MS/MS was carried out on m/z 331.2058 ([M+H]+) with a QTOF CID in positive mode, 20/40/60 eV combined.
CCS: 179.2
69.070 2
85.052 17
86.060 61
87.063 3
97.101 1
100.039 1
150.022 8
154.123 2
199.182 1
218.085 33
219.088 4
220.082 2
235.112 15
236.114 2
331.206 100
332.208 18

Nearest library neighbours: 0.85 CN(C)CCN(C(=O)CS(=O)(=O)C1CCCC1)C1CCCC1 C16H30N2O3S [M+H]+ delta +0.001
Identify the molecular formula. C16H30N2O3S
Substructure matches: amide; sulfone; secondary amine
Connectivity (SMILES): O=C(CS(=O)(=O)C1CCCC1)NCCNC1CCCCCC1
